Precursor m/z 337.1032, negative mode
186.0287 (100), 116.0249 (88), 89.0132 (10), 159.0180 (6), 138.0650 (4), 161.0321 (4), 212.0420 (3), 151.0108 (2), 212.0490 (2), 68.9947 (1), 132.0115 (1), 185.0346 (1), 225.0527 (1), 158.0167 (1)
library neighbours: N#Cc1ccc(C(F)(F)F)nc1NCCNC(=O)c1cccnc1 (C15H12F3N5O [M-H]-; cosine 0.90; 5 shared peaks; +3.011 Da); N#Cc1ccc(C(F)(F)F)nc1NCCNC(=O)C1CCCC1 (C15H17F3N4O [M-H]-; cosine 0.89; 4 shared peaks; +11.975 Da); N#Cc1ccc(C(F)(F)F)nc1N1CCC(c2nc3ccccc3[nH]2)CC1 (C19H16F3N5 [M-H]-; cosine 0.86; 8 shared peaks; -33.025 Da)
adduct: [M-H]-
formula: C14H13F3N6O
rdbe: 10
name: 2-[4-(5-oxo-2,5-dihydro-1H-1,2,4-triazol-3-yl)piperidin-1-yl]-6-(trifluoromethyl)pyridine-3-carbonitrile
smiles: N#Cc1ccc(C(F)(F)F)nc1N1CCC(c2nc(=O)[nH][nH]2)CC1
instrument: Bruker timsTOF Pro 2
collision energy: 60 eV
ccs: 200.3
